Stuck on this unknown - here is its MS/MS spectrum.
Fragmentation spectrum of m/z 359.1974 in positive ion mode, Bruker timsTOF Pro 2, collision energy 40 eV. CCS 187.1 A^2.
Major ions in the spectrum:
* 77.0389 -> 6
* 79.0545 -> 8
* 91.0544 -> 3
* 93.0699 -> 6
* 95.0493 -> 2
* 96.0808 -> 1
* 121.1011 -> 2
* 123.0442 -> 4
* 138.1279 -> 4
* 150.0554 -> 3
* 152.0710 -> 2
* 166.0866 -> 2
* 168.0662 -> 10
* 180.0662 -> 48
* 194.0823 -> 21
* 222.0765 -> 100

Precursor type [M+H]+; M(neutral) = 359.1974 - 1.0073 = 358.1901 Da.
Formula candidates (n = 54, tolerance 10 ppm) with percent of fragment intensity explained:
C13H26N8O2S +0.5 ppm, 100%
C20H26N2O4 +2.4 ppm, 100%
C15H27ClN6O2 +4.8 ppm, 100%
C14H27N6O3P +5.3 ppm, 100%
Fragment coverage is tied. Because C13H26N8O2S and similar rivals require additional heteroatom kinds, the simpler C20H26N2O4 is chosen (+2.4 ppm; RDBE 9).
Product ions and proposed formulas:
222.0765 C11H12NO4+, loss of C9H15N
194.0823 C10H12NO3+, loss of C10H15NO
180.0662 C9H10NO3+, loss of C11H17NO
168.0662 C8H10NO3+, loss of C12H17NO
138.1279 C9H16N+, loss of C11H11NO4
123.0442 C7H7O2+, loss of C13H20N2O2
93.0699 C7H9+, loss of C13H18N2O4
79.0545 C6H7+, loss of C14H20N2O4
77.0389 C6H5+, loss of C14H22N2O4
Hence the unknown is O=C1C2C3CCC(O3)C2C(=O)N1CCC(=O)N1CC(C2CC2)C1C1CC1, corresponding to C20H26N2O4.
